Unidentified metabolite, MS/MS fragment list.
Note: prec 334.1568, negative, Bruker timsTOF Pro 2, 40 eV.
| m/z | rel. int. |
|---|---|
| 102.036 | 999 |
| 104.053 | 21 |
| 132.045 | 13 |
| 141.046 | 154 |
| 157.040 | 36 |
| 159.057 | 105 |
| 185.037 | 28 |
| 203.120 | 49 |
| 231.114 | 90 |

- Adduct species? [M-H]-
- PRECURSOR_FORMULA: C20H20N3O2-
- Which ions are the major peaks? 231.114 C13H15N2O2-, 203.120 C12H15N2O-, 159.057 C9H7N2O-, 157.040 C9H5N2O-, 141.046 C9H5N2-, 102.036 C7H4N-
- What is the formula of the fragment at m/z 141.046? C9H5N2-
- Interpret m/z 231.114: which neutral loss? C7H5N
- Molecular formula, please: C20H21N3O2
- Which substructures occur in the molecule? amide; nitrile; benzene ring
- Putative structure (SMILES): C(CC(C)NC(=O)CNC(=O)c1ccc(C#N)cc1)c1ccccc1
